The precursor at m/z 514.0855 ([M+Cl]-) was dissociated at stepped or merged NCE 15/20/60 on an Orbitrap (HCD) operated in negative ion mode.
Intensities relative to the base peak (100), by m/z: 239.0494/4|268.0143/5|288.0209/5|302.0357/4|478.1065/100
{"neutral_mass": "479.1160", "precursor_ion": "C24H19Cl2FN5O3-", "fragments": "478.1065 C24H18ClFN5O3-", "neutral_losses": "ClH (hydrogen chloride) to 478.1065", "formula": "C24H19ClFN5O3", "rdbe": "17", "groups": "alcohol, aniline nitrogen, nitrile, benzene ring, pyridine, aryl fluoride, aryl chloride", "smiles": "N#Cc1ccc(Cn2nc(-c3cc(Cl)c(NCC(O)CO)nc3F)c3ccccc3c2=O)cc1", "name": "HBV-IN-4"}
